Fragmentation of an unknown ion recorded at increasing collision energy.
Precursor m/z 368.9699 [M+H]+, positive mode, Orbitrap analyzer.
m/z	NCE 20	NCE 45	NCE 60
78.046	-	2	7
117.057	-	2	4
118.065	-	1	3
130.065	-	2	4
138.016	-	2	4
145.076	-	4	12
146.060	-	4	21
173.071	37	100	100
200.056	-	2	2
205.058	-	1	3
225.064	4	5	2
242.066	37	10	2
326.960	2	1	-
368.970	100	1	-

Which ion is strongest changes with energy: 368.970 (C11H9F3IN2O+) at the low end, 173.071 (C10H9N2O+) at the high end.
fragments	242.066 C11H9F3N2O+; 173.071 C10H9N2O+; 145.076 C9H9N2+
formula	C11H8F3IN2O
smiles	n1(-c2ccc(I)cc2C)[nH]c(C(F)(F)F)cc1=O
